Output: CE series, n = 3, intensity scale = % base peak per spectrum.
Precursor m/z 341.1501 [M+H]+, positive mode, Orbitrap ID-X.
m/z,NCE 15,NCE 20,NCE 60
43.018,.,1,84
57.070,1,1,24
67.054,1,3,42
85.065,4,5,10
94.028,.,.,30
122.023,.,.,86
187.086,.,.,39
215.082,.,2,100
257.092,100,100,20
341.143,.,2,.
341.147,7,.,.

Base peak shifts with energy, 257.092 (C14H13N2O3+) first, then 215.082 (C12H11N2O2+) at the top of the ramp.
FRAGMENTS	257.092 C14H13N2O3+, 215.082 C12H11N2O2+, 187.086 C11H11N2O+, 122.023 C6H4NO2+, 94.028 C5H4NO+, 67.054 C5H7+, 57.070 C4H9+, 43.018 C2H3O+
FORMULA	C19H20N2O4
SMILES	O=C(C)c1ccc(NC(=O)c2ccnc(OC3CCOCC3)c2)cc1
